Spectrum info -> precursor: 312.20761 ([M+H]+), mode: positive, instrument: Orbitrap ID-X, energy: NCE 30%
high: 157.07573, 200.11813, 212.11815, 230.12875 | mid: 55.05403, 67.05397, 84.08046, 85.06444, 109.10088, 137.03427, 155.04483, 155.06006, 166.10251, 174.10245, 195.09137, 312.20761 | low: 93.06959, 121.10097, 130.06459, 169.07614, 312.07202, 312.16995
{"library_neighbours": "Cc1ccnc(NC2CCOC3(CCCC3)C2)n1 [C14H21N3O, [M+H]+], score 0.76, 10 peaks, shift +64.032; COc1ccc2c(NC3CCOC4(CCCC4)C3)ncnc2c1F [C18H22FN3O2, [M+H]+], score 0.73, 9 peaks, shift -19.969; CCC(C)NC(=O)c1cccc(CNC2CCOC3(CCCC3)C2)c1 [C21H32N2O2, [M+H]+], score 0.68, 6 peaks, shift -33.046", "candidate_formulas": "C19H25N3O (+1.8 ppm), C17H30NO2P (-3.5 ppm), C18H30ClNO (-4.0 ppm); 8 CHNOPSFCl formulas within 5 ppm", "formula": "C19H25N3O", "rdbe": "9", "groups": "secondary amine, benzene ring, imidazole", "smiles": "c1ccc(-n2ccnc2)c(CNC2CCOC3(CCCC3)C2)c1"}
